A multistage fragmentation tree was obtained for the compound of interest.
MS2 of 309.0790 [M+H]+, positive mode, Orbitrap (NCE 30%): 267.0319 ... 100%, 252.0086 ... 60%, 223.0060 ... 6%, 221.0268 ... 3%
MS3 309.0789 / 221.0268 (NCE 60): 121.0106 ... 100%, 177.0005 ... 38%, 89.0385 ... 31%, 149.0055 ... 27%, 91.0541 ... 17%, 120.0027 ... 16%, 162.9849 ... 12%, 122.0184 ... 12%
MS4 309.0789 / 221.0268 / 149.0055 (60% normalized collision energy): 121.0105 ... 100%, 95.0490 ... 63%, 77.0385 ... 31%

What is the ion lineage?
C15H17O5S+, minus C4H8O2 gives C11H9O3S+
FORMULA	C15H16O5S
CLASS	Organoheterocyclic compounds > Isothiochromenes
SMILES	COc1ccc2cc(C(=O)OC(C)C)sc(=O)c2c1OC
